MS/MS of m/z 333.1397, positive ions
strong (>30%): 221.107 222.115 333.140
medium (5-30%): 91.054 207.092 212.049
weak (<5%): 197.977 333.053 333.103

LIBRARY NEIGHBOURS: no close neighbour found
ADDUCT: [M+H]+
CANDIDATE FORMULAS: C21H17FN2O (-0.2 ppm), C24H16N2 (+3.2 ppm), C8H22ClFN8OS (+4.3 ppm); 33 CHNOPSFCl formulas within 5 ppm
FORMULA: C21H17FN2O
FRAGMENTS: 222.115 C15H14N2+; 221.107 C15H13N2+; 207.092 C14H11N2+; 91.054 C7H7+
DIAGNOSTIC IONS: 91.054 = benzyl/tropylium
SMILES: Fc1ccc(OCc2nc3ccccc3n2Cc2ccccc2)cc1
INSTRUMENT: Orbitrap ID-X
COLLISION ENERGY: 20% (normalized)
